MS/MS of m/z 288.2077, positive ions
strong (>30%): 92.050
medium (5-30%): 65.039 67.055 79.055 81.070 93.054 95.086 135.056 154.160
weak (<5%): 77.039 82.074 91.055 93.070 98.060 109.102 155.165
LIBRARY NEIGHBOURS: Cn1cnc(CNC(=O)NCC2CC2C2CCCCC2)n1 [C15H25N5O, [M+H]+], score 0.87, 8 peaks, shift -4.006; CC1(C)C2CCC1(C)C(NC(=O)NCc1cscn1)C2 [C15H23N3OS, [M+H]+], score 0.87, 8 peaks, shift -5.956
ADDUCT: [M+H]+
CANDIDATE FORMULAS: C17H25N3O (+2.3 ppm), C15H30NO2P (-3.5 ppm), C7H23F2N9O (+3.7 ppm), C10H22FN9 (+7.7 ppm); 8 CHNOPSFCl formulas within 10 ppm
FORMULA: C17H25N3O
FRAGMENTS: 154.160 C10H20N+; 95.086 C7H11+; 92.050 C6H6N+; 81.070 C6H9+; 65.039 C5H5+
NAME: N-[(pyridin-2-yl)methyl]-3-azaspiro[5.5]undecane-3-carboxamide
SMILES: O=C(NCc1ccccn1)N1CCC2(CCCCC2)CC1
INSTRUMENT: Bruker timsTOF Pro 2
COLLISION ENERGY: 60 eV
CCS: 174.6
